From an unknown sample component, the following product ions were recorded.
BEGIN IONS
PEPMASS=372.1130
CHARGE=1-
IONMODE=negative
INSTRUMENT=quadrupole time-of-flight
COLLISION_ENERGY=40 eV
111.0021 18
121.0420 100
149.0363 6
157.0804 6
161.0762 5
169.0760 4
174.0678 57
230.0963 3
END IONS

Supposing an [M-H]- ion, M works out to 372.1130 + 1.0073 = 373.1203 Da.
Accurate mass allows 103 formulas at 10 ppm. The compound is C19H20ClN3O3 (+2.6 ppm, 11 rings plus double bonds).
The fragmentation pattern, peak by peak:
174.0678 C9H8N3O-, loss of C10H11ClO2
111.0021 C6H4Cl-, loss of C13H15N3O3
Bond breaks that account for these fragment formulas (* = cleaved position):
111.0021 *c1ccc(Cl)cc1*
These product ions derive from c1cnccc1C(=O)N1CCC(NC(=O)c2ccc(Cl)cc2OC)CC1, molecular formula C19H20ClN3O3.
Some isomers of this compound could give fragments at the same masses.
